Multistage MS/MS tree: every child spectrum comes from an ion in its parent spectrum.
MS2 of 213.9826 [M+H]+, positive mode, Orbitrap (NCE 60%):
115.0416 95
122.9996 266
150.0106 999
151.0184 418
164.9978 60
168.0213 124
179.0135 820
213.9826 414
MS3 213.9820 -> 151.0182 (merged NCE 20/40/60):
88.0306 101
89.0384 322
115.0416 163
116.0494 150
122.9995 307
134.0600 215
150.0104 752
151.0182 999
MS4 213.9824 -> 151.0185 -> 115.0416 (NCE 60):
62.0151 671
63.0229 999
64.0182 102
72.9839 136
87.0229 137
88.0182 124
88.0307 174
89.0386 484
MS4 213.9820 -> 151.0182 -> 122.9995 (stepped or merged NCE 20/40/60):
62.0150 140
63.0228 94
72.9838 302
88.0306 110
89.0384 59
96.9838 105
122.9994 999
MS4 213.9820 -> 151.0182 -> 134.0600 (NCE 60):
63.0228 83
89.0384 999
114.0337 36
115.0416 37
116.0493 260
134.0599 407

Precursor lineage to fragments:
C9H6Cl2NO+ -(CClO)-> C8H6ClN+ -(ClH)-> C8H5N+
C9H6Cl2NO+ -(CClO)-> C8H6ClN+ -(CH2N)-> C7H4Cl+
{"formula": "C9H5Cl2NO", "name": "chloroxine", "smiles": "Oc1c(Cl)cc(Cl)c2cccnc12"}
